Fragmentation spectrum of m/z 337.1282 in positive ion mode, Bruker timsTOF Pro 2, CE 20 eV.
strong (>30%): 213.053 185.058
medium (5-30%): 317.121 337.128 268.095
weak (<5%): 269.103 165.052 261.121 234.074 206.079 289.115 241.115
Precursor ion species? [M+H]+
Formula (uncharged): C16H15F3N4O
Which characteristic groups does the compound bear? amide; benzene ring; trifluoromethyl
In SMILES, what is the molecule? O=C(N1CC(n2ccnn2)C1)C1(c2cccc(C(F)(F)F)c2)CC1
